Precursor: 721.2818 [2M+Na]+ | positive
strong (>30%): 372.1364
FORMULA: C17H23N3O3S
RDBE: 8
INSTRUMENT: Bruker timsTOF Pro 2
COLLISION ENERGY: 20 eV
CCS: 266.8
